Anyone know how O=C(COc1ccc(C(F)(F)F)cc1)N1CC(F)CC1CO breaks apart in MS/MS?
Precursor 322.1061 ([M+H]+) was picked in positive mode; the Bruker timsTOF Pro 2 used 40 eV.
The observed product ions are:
101.0638:336[C5H8FN+] 102.0717:595[C5H9FN+] 127.0360:398 132.0823:270[C6H11FNO+] 143.0750:666[C7H10FNO+] 145.0264:795[C7H4F3+] 147.0425:319 175.0371:999
